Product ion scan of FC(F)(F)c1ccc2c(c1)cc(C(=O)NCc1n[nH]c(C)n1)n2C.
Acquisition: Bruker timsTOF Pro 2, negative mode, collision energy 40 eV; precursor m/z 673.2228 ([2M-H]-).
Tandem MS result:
strong (>30%): 336.108
medium (5-30%): 241.060 137.046
weak (<5%): 112.052
Ion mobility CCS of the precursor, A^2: 244.7
